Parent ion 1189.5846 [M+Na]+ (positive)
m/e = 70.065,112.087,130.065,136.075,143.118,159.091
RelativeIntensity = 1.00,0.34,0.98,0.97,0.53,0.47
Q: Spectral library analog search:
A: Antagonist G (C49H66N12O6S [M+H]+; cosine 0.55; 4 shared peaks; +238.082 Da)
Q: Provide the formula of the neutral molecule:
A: C56H78N16O12
Q: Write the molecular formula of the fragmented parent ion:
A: C56H78N16NaO12+
Q: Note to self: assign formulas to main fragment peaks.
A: 159.091 C10H11N2+; 143.118 C7H15N2O+; 136.075 C8H10NO+; 130.065 C9H8N+; 70.065 C4H8N+
Q: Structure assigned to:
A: Alarelin
Q: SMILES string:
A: C(=O)(NC(Cc1cnc[nH]1)C(=O)NC(Cc1c[nH]c2ccccc12)C(=O)NC(CO)C(=O)NC(Cc1ccc(O)cc1)C(=O)NC(C)C(=O)NC(CC(C)C)C(=O)NC(CCCN=C(N)N)C(=O)N1CCCC1C(=O)NCC)C1CCC(=O)N1
Q: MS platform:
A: Orbitrap ID-X
Q: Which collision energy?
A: 45% (normalized)
